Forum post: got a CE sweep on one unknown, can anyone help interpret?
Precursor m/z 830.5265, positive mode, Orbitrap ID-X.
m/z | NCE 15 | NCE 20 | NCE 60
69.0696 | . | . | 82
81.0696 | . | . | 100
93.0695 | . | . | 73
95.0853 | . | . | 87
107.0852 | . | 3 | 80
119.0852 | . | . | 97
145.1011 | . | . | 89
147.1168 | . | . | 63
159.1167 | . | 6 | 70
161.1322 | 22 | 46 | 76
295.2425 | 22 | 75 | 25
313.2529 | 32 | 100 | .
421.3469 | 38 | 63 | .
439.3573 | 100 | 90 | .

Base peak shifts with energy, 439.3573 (C30H47O2+) first, then 81.0696 (C6H9+) at the top of the ramp.
adduct: [M+NH4]+
fragments: 439.3573 C30H47O2+, 421.3469 C30H45O+, 313.2529 C22H33O+, 295.2425 C22H31+, 161.1322 C12H17+, 159.1167 C12H15+, 147.1168 C11H15+, 145.1011 C11H13+
formula: C43H72O14
smiles: COC1C=C2C(CCC(OC3OC(CO)C(O)C(O)C3O)C2(C)C)C2(C)CCC3(C)C(C(C)C(O)C(C=C(C)C)OC4OC(CO)C(O)C(O)C4O)CCC3(C)C12
name: Karaviloside V
main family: Cucurbitaceae
